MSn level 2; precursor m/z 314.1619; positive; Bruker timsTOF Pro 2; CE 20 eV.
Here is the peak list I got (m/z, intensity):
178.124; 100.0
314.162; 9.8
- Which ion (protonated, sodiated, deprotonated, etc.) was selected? [M+H-CH3OH]+
- Which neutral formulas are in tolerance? C11H29Cl2N7O (-0.7 ppm), C17H23N5O3 (+2.2 ppm), C15H28N3O4P (-2.6 ppm), C11H25F2N5O5 (-4.5 ppm); 37 CHNOPSFCl formulas within 10 ppm
- Best-fit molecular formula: C17H23N5O3
- Assigned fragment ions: 178.124 C11H16NO+
- Structure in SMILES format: C(=O)(Nc1cncnc1OC)NC(CN(C)C)c1ccc(OC)cc1
- What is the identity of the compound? 3-[2-(dimethylamino)-1-(4-methoxyphenyl)ethyl]-1-(4-methoxypyrimidin-5-yl)urea
